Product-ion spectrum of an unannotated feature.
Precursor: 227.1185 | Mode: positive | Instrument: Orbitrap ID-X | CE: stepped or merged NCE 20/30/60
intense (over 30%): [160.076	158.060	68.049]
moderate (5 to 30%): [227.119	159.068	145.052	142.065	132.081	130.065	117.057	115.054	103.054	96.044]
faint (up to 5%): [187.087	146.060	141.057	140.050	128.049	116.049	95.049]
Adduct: [M+H]+
Neutral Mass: 226.1106
Precursor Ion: C14H15N2O+
Fragments: 160.076 C10H10NO+; 158.060 C10H8NO+; 145.052 C9H7NO+; 142.065 C10H8N+; 132.081 C9H10N+; 130.065 C9H8N+; 117.057 C8H7N+; 68.049 C4H6N+
Formula: C14H14N2O
Rdbe: 9
Class: 8-hydroxyquinolines
Groups: phenol, tertiary amine, benzene ring, pyridine, alkyne
Smiles: C#CCN(C)Cc1ccc(O)c2ncccc12
